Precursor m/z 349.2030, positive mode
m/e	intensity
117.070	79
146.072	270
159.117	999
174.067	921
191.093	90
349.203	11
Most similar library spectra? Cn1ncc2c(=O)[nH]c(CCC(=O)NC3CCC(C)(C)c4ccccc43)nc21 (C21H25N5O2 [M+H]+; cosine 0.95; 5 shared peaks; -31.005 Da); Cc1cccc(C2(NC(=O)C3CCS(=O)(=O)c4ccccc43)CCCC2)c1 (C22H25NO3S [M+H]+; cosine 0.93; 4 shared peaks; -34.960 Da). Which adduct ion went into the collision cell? [M+H]+. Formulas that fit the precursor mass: C21H24N4O (+2.0 ppm), C19H29N2O2P (-2.7 ppm), C11H22F2N10O (+3.2 ppm), C11H25FN10S (-3.2 ppm), C10H26F2N6O5 (+7.0 ppm); 34 CHNOPSFCl formulas within 10 ppm. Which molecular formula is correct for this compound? C21H24N4O. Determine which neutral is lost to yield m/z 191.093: C12H14. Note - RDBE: 12. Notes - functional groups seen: amide, nitrile, benzene ring, pyridine. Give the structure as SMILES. CC1(C)CCC(NC(=O)CN(C)c2ccc(C#N)cn2)c2ccccc21. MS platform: Bruker timsTOF Pro 2. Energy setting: 20 eV. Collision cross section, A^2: 194.3.
